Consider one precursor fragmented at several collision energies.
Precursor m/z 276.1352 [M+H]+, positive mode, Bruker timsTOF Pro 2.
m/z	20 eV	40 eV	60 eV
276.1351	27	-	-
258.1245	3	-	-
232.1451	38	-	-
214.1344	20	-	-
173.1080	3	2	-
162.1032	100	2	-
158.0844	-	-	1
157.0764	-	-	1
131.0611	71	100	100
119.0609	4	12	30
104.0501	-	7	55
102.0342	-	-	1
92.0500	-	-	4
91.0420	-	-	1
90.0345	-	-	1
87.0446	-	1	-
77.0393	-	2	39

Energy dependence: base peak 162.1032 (C9H12N3+) at low CE -> 131.0611 (C8H7N2+) at high CE.
FRAGMENTS	232.1451 C13H18N3O+; 214.1344 C13H16N3+; 162.1032 C9H12N3+; 131.0611 C8H7N2+; 119.0609 C7H7N2+; 77.0393 C6H5+
FORMULA	C14H17N3O3
SMILES	CN(Cc1nc2ccccc2[nH]1)C(=O)C(C)(C)C(=O)O
NAME	2-{[(1H-1,3-benzodiazol-2-yl)methyl](methyl)carbamoyl}-2,2-dimethylacetic acid
